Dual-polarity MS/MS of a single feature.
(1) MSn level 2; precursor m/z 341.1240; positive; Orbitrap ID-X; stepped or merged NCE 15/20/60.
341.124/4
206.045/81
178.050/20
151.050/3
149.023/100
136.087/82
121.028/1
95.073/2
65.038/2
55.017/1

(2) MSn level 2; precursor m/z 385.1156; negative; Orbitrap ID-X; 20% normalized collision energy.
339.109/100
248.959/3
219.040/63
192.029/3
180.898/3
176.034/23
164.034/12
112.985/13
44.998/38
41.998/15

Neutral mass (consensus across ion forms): 340.1167 from 341.1240 as [M+H]+; 340.1174 from 385.1156 as [M+HCOO]-
Which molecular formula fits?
C17H16N4O4
Peak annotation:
from the [M+H]+ precursor, 178.050 C9H8NO3+; 149.023 C8H5O3+; 136.087 C7H10N3+
Give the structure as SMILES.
CCn1cccc1-c1noc(CNC(=O)c2ccc3c(c2)OCO3)n1
